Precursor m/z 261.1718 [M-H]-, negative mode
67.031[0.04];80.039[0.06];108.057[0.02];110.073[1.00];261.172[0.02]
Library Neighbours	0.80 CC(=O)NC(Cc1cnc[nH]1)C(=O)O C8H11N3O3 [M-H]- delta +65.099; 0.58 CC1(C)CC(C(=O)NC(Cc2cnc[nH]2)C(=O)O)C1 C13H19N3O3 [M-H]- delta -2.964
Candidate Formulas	C14H22N4O (-1.1 ppm), C7H19FN10 (+4.8 ppm), C11H23FN4O2 (-5.4 ppm), C12H27N2O2P (-7.4 ppm); 8 CHNOPSFCl formulas within 10 ppm
Formula	C14H22N4O
Smiles	C1CC1C1(CNC(=O)N(C)Cc2cc[nH]n2)CCC1
Name	3-[(1-cyclopropylcyclobutyl)methyl]-1-methyl-1-[(1H-pyrazol-3-yl)methyl]urea
Instrument	Bruker timsTOF Pro 2
Collision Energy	stepped 20/40/60 eV
